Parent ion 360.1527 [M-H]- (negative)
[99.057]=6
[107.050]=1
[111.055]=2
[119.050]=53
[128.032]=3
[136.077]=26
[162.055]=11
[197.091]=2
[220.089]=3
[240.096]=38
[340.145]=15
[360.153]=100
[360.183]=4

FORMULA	C19H21F2N3O2
SMILES	O=C(NCCc1cccc(O)c1)NC1CCN(c2c(F)cccc2F)C1
INSTRUMENT	Bruker timsTOF Pro 2
COLLISION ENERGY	20 eV
CCS	184.2
